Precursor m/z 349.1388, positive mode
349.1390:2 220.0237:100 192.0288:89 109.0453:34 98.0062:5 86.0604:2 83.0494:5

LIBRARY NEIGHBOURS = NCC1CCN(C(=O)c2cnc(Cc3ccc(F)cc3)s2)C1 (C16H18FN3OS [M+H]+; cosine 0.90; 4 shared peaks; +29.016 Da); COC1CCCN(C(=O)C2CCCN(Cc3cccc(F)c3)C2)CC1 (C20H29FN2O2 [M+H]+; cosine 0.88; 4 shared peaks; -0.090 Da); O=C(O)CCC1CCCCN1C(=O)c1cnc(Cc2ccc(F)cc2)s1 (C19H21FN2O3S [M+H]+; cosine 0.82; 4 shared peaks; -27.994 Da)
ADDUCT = [M+H]+
NEUTRAL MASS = 348.1308
CANDIDATE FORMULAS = C18H21FN2O2S (+2.1 ppm), C13H22ClFN6S (+4.6 ppm), C21H20N2OS (+5.4 ppm), C13H24N4O3S2 (+7.3 ppm), C15H22F6S (-9.0 ppm); 87 CHNOPSFCl formulas within 10 ppm
FORMULA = C18H21FN2O2S
FRAGMENTS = 220.0237 C11H7FNOS+, 192.0288 C10H7FNS+, 109.0453 C7H6F+, 98.0062 C4H4NS+, 83.0494 C5H7O+
SMILES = O=C(c1cnc(Cc2ccc(F)cc2)s1)N(CC)CC1CCOC1
INSTRUMENT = Bruker timsTOF Pro 2
COLLISION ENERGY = 40 eV
CCS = 184.2
